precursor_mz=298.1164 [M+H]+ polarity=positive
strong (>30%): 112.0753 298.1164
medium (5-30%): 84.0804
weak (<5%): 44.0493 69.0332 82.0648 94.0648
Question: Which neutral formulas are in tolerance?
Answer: C10H20ClN3O5 (-0.1 ppm), C9H20FN5OS2 (-0.7 ppm), C14H14F3N3O (+0.8 ppm), C11H24ClN3S2 (-3.0 ppm), C12H19N5S2 (+3.2 ppm); 17 CHNOPSFCl formulas within 5 ppm
Question: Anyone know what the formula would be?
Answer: C14H14F3N3O
Question: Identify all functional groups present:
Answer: tertiary amine, benzene ring, pyrrolidine, trifluoromethyl
Question: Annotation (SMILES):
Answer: CN1CCC(c2nc(-c3cccc(C(F)(F)F)c3)no2)C1
Question: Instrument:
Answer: Orbitrap ID-X
Question: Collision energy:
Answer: 20% (normalized)
